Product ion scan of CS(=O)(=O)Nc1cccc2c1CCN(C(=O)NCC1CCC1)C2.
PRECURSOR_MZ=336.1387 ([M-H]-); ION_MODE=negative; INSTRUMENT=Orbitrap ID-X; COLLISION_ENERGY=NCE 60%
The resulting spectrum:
63.962 414 O2S-
76.970 145 CHO2S-
78.985 999 CH3O2S-
145.077 45 C9H9N2-
146.085 28 C9H10N2-
147.093 157 C9H11N2-
225.071 235 C10H13N2O2S-
